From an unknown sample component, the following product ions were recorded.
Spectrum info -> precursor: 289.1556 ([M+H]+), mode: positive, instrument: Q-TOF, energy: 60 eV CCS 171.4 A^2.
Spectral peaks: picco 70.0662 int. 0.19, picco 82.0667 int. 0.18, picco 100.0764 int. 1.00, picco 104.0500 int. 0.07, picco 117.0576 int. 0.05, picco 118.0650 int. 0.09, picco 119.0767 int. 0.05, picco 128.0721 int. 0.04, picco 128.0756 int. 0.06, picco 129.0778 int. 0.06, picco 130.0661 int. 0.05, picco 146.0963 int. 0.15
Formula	C16H20N2O3
Groups	carboxylic acid; amide; tertiary amine; benzene ring; pyrrolidine
Smiles	CC1Cc2ccccc2N1C(=O)CN1CCCC1C(=O)O
Name	1-[2-(2-methyl-2,3-dihydro-1H-indol-1-yl)-2-oxoethyl]pyrrolidine-2-carboxylic acid
